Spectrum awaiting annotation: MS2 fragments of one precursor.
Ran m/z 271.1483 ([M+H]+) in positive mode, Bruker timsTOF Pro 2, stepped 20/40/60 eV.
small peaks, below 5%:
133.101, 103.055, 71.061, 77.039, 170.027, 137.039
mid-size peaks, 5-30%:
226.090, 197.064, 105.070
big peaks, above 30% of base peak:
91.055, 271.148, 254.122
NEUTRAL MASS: 270.1402
PRECURSOR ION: C13H23N2O2S+
FRAGMENTS: 254.122 C13H20NO2S+; 226.090 C11H16NO2S+; 197.064 C10H13O2S+
NEUTRAL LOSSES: H3N (ammonia) to 254.122
FORMULA: C13H22N2O2S
RDBE: 4
GROUPS: primary amine; sulfonamide; benzene ring
NAME: N-(3-aminopropyl)-2-tert-butylbenzene-1-sulfonamide
SMILES: CC(C)(C)c1ccccc1S(=O)(=O)NCCCN
